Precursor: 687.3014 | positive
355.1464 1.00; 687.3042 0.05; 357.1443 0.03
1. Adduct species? [2M+Na]+
2. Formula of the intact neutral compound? C18H24N2O2S
3. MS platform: Bruker timsTOF Pro 2
4. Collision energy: 20 eV
5. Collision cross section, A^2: 274.4
